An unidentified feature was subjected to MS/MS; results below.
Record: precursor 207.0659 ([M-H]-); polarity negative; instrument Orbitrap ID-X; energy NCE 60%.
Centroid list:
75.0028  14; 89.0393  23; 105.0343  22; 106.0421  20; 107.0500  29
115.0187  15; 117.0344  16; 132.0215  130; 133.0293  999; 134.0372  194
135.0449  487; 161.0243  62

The [M-H]- assignment implies a neutral mass of 207.0659 + 1.0073 = 208.0732 Da.
At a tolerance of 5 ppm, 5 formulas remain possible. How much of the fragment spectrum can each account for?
C9H14F2OS -0.8 ppm, 6%
C11H12O4 -1.8 ppm, 99%
C6H13ClN4O2 +2.3 ppm, 3%
C5H13N4O3P +3.1 ppm, 96%
Top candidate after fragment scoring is C11H12O4 at -1.8 ppm with RDBE 6.
How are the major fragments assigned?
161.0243 C9H5O3-, loss of ethanol (C2H6O)
135.0449 C8H7O2-, loss of C3H4O2
134.0372 C8H6O2-, loss of C3H5O2
133.0293 C8H5O2-, loss of C3H6O2 (methyl acetate or propionic acid)
132.0215 C8H4O2-, loss of C3H7O2
Identify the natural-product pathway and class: Shikimates and Phenylpropanoids / Phenylpropanoids (C6-C3)
Annotated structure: Ethyl caffeate (C11H12O4), CCOC(=O)C=Cc1ccc(O)c(O)c1
